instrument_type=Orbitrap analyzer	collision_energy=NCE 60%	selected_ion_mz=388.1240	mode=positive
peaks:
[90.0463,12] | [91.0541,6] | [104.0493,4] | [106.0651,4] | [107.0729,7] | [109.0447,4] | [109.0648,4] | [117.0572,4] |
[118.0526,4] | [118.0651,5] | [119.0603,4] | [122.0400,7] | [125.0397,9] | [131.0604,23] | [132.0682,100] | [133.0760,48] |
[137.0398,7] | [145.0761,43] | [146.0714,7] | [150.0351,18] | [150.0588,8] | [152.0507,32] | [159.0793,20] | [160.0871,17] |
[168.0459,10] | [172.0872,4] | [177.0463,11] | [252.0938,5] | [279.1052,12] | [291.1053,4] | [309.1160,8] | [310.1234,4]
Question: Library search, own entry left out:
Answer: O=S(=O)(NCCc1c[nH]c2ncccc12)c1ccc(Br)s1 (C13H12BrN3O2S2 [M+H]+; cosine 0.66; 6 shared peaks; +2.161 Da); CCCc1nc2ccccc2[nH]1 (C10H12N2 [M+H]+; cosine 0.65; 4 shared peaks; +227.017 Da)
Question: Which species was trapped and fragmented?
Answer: [M+H]+
Question: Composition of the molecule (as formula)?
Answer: C18H18FN5O2S
Question: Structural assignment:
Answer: n1c(Nc2cccc(CS(C)(=N)=O)c2)ncnc1-c1ccc(F)cc1OC
Question: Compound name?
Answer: Atuveciclib
